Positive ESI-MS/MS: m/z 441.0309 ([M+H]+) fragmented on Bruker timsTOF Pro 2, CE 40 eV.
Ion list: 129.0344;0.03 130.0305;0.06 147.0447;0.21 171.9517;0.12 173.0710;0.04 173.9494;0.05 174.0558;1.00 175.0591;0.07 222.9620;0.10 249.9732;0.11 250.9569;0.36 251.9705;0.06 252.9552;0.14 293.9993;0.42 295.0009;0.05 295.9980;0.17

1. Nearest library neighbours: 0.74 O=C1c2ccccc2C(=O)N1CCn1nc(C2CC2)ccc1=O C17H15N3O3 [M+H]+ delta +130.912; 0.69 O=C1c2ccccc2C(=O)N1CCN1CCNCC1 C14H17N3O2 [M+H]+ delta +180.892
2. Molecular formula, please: C18H13BrN6O3
3. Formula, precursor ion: C18H14BrN6O3+
4. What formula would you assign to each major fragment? 293.9993 C10H9BrN5O+, 250.9569 C8H4BrN4O+, 174.0558 C10H8NO2+
5. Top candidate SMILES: c1cc(-n2cc(Br)cn2)nnc1C(=O)NCCN1C(=O)c2ccccc2C1=O
